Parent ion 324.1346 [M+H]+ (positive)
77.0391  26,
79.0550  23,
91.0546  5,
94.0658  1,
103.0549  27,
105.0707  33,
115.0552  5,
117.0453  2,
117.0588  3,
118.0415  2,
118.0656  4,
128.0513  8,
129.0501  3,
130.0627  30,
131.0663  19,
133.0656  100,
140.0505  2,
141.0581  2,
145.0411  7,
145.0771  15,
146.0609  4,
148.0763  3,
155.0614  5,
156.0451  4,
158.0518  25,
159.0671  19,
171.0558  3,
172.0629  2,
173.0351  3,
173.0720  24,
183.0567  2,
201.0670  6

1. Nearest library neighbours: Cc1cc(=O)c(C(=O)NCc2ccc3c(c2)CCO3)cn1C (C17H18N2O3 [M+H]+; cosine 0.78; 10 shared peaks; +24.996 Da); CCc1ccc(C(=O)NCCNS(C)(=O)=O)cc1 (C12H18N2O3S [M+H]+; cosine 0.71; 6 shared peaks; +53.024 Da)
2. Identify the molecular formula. C18H17N3O3
3. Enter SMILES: c1cc2c(cc1Cc1noc(-c3noc4c3CCCC4)n1)CCO2
4. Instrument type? Bruker timsTOF Pro 2
5. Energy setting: 60 eV
6. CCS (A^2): 179.8
